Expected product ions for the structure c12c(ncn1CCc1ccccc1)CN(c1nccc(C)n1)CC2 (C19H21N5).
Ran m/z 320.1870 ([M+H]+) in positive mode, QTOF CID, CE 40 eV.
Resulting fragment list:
77.039;0.04|79.055;0.04|80.050;0.02|93.045;0.04|95.061;0.07|103.055;0.04|105.071;0.68|122.072;1.00|199.124;0.29|211.123;0.04|320.188;0.04.
